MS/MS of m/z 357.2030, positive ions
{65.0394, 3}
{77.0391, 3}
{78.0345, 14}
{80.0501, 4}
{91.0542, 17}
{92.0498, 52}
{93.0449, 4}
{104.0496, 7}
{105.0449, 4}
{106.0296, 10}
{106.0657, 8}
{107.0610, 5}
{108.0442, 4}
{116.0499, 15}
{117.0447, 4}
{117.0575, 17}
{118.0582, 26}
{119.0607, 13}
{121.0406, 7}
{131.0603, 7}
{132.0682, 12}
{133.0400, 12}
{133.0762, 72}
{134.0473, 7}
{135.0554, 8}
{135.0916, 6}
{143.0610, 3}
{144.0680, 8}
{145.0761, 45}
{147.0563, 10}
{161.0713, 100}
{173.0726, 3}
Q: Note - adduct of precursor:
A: [M+H]+
Q: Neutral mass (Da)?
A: 356.1961
Q: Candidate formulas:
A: C18H24N6O2 (-1.0 ppm), C13H27F3N6S (-3.6 ppm), C16H31F2O4P (+8.2 ppm); 46 CHNOPSFCl formulas within 10 ppm
Q: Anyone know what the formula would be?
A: C18H24N6O2
Q: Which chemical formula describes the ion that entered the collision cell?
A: C18H25N6O2+
Q: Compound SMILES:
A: Cc1cc(N2CCN(C(=O)c3cccnc3N3CCOCC3)CC2)n[nH]1
Q: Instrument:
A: Bruker timsTOF Pro 2
Q: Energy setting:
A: 60 eV
Q: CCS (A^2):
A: 185.7
